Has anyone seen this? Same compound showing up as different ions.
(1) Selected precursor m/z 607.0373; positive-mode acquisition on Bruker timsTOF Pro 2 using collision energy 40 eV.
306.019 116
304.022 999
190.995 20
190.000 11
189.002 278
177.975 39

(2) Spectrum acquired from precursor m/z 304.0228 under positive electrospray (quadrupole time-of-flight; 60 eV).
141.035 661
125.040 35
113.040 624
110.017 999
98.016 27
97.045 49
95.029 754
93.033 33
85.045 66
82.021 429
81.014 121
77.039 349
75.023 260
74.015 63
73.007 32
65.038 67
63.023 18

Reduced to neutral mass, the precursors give 303.0150 from 607.0373 as [2M+H]+; 303.0155 from 304.0228 as [M+H]+.
Give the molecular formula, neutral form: C10H10FN3O3S2. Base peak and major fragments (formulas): from the [2M+H]+ precursor, 304.022 C10H11FN3O3S2+; 189.002 C7H6FO3S+. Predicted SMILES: O=S(=O)(Nc1nnc(C)s1)c1ccc(OC)cc1F.
